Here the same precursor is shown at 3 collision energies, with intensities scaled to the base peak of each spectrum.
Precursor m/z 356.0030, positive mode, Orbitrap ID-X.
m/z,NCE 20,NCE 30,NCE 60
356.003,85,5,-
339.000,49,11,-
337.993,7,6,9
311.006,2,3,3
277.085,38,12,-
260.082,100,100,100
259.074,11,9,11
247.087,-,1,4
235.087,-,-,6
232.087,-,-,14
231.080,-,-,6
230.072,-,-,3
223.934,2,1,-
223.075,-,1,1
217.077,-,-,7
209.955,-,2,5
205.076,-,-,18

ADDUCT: [M+H]+
FRAGMENTS: 339.000 C16H10BrN3O+; 277.085 C16H11N3O2+; 260.082 C16H10N3O+; 259.074 C16H9N3O+; 232.087 C15H10N3+
FORMULA: C16H10BrN3O2
SMILES: O=Nc1c(-c2c(O)[nH]c3cc(Br)ccc23)[nH]c2ccccc12
